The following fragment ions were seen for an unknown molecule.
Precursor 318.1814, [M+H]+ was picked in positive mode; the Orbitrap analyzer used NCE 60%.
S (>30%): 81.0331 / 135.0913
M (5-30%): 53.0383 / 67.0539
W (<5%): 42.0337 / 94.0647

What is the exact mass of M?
317.1739
Which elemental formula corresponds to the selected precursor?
C17H24N3O3+
Peak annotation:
135.0913 C8H11N2+, 94.0647 C6H8N+, 81.0331 C5H5O+, 53.0383 C4H5+
Interpret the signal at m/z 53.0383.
C4H5+
Assign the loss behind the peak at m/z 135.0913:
C9H13NO3
What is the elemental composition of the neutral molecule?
C17H23N3O3
Calculate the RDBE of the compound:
8
Structural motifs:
amide; furan; pyrazole
Structure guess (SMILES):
C(C)OCC(=O)N(Cc1ccco1)Cc1nn(C)c2c1CCC2
